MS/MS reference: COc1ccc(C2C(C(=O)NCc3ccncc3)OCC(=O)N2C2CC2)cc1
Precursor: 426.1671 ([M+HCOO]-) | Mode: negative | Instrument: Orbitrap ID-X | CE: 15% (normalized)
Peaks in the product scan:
44.9976 7
165.0655 100
191.0447 30
214.0857 19
380.1591 16
